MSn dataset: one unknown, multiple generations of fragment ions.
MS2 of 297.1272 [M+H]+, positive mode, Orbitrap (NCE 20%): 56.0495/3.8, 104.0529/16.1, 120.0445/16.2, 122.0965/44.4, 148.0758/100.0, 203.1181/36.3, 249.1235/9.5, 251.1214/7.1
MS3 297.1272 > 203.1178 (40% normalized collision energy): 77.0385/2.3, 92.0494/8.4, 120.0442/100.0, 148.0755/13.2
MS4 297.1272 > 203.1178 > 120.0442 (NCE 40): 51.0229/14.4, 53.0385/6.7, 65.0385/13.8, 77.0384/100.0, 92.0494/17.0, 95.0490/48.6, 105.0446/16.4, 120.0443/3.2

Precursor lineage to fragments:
C14H21N2O3S+ -(C2H6O2S)-> C12H15N2O+ -(C5H9N)-> C7H6NO+
1. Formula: C14H20N2O3S
2. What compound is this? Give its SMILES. O=C(NC(CCSC)C(=O)O)N(CC)c1ccccc1
